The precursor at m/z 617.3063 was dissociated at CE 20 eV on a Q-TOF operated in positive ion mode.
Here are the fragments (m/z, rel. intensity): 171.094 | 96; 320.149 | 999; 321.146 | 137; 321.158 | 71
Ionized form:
[2M+Na]+
What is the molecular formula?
C16H19N5O
Suggested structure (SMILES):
CCc1ncc(NC(=O)N(Cc2ccccn2)C2CC2)cn1
